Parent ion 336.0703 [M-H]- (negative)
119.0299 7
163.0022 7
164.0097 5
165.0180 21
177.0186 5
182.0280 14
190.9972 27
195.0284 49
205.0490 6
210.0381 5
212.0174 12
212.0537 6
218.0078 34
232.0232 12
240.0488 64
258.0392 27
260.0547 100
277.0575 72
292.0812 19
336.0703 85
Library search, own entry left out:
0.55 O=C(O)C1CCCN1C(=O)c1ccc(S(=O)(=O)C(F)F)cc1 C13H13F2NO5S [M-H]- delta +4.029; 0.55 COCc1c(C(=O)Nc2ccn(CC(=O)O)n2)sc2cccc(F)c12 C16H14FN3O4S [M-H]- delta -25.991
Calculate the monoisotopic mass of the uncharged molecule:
337.0784
Formulas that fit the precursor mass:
C16H16FNO4S (-2.5 ppm), C13H16N5O2PS (+4.0 ppm), C9H21FNO7PS (+4.6 ppm), C12H12FN7O2S (+5.5 ppm); 87 CHNOPSFCl formulas within 10 ppm
So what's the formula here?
C16H16FNO4S
Can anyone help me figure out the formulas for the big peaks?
292.0812 C15H15FNO2S-, 260.0547 C14H11FNOS-, 258.0392 C14H9FNOS-, 240.0488 C14H10NOS-, 218.0078 C11H5FNOS-, 195.0284 C10H8FOS-, 190.9972 C10H4FOS-, 165.0180 C9H6FS-
In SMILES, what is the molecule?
COCc1c(C(=O)N2CCCC2C(=O)O)sc2cccc(F)c12
Instrument:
Bruker timsTOF Pro 2
CE:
20/40/60 eV combined
CCS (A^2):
176.7
